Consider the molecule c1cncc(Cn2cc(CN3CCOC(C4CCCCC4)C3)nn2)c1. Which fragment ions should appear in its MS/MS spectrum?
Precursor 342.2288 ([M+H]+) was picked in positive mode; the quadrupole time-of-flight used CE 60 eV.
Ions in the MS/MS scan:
78.0347 35 C5H4N+
91.0548 45 C7H7+
92.0503 93 C6H6N+
105.0451 34
117.0582 100
118.0655 39
144.0689 76
182.1549 29 C11H20NO+
